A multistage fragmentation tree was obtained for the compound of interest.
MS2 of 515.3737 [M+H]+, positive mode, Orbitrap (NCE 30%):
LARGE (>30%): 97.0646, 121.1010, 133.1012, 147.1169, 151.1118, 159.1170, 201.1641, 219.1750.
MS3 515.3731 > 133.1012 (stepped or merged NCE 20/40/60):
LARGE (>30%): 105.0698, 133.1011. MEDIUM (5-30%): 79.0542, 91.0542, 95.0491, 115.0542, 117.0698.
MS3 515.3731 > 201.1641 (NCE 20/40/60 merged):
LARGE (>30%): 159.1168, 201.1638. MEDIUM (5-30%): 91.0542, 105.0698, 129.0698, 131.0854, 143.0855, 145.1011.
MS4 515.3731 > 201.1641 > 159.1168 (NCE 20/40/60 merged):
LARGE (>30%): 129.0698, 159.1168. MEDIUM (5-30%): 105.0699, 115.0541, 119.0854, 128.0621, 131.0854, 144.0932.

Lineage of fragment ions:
C32H51O5+ -(C22H38O5)-> C10H13+
C32H51O5+ -(C17H30O5)-> C15H21+ -(C3H6)-> C12H15+
{"formula": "C32H50O5", "class": "Triterpenoids", "name": "Alisol B 23-acetate", "smiles": "CC(=O)OC(CC(C)C1=C2CC(O)C3C4(C)CCC(=O)C(C)(C)C4CCC3(C)C2(C)CC1)C1OC1(C)C"}
